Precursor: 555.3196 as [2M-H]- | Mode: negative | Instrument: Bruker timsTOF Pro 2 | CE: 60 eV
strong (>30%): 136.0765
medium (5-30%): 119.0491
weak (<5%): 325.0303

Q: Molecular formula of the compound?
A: C15H22N2O3
Q: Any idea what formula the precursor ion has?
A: C30H43N4O6-
Q: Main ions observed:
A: 136.0765 C8H10NO-, 119.0491 C8H7O-
Q: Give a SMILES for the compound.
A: O=C(NCCc1ccccc1O)NC1CCCOCC1
